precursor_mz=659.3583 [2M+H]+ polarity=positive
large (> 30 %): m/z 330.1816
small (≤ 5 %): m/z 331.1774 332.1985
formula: C18H23N3O3
instrument: Bruker timsTOF Pro 2
collision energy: 20 eV
ccs: 244.1
